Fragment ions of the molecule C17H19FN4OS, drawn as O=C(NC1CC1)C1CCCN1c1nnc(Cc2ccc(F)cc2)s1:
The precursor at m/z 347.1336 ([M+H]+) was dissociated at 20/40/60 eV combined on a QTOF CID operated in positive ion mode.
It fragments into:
mz:262.0814 ab:100 / mz:109.0457 ab:78 / mz:347.1340 ab:20 / mz:193.0238 ab:18 / mz:290.0762 ab:16 / mz:264.0789 ab:6 / mz:91.0550 ab:3 / mz:135.0491 ab:3
